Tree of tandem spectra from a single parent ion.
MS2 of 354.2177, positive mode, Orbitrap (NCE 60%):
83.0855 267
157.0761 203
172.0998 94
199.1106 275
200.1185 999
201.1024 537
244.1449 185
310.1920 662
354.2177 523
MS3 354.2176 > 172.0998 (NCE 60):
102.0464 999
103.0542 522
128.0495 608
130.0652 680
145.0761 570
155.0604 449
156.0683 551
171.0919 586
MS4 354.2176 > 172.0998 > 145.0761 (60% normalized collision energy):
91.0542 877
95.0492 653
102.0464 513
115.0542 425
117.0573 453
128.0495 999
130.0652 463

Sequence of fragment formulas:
C21H28N3O2+ -(C10H16NO2)-> C11H12N2+ -(C2H3)-> C9H9N2+
{"adduct": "[M+H]+", "formula": "C21H27N3O2", "class": "Aminoquinolines and derivatives", "smiles": "C1CCCC(C(=O)Nc2ccc3nc(N4CCOCC4)cc(C)c3c2)C1"}
